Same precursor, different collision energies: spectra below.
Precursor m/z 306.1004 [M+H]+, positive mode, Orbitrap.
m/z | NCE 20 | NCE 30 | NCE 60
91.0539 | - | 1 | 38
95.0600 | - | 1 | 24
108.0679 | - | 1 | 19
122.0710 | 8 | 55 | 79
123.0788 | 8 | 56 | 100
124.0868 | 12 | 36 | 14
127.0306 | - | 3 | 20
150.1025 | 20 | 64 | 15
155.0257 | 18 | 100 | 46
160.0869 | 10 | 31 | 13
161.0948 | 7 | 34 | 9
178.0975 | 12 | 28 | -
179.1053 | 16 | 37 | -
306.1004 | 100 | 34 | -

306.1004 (C15H17ClN3O2+) is most intense at low collision energy but is overtaken by 123.0788 (C6H9N3+) at high collision energy.
FORMULA	C15H16ClN3O2
SMILES	Cc1cc(CNC(=O)C(C)Oc2cccc(Cl)c2)ncn1
